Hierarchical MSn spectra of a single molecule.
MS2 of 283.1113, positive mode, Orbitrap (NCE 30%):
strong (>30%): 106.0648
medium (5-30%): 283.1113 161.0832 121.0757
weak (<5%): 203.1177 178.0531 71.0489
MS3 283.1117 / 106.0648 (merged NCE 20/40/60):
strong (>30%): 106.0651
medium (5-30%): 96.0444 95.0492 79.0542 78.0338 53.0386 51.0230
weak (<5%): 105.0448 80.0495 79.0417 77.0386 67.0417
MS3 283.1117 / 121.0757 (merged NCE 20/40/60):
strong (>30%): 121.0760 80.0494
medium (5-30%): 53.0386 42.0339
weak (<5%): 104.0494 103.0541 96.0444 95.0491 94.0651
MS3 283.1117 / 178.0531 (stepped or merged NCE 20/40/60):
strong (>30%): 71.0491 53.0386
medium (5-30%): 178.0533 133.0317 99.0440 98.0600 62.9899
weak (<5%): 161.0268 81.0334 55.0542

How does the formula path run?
C13H19N2O3S+, minus C6H11NO3S gives C7H8N+
C13H19N2O3S+, minus C6H10O3S gives C7H9N2+
C13H19N2O3S+, minus C7H7N gives C6H12NO3S+
adduct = [M+H]+
formula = C13H18N2O3S
smiles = CC(NC(=O)C1(S(C)(=O)=O)CCC1)c1cccnc1
name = 1-methanesulfonyl-N-[1-(pyridin-3-yl)ethyl]cyclobutane-1-carboxamide
